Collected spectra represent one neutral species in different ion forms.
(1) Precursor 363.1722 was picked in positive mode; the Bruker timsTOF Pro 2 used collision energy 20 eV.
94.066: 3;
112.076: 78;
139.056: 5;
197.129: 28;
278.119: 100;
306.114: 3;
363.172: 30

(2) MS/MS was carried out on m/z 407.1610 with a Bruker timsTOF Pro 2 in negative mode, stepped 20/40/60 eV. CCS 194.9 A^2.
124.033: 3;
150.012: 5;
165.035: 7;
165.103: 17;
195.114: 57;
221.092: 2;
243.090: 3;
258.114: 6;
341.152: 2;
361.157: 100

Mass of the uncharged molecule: 362.1649 from 363.1722 as [M+H]+, 362.1628 from 407.1610 as [M+HCOO]-.
Best-fit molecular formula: C19H23FN2O4
Interpreted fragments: from the [M+HCOO]- precursor, 361.157 C19H22FN2O4-, 195.114 C10H15N2O2-, 165.103 C9H13N2O-, 165.035 C9H6FO2-, 150.012 C8H3FO2-
Structure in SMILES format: COc1ccc(CC(=O)N2C(C(=O)NC3CC3)CC3OCCC32)c(F)c1
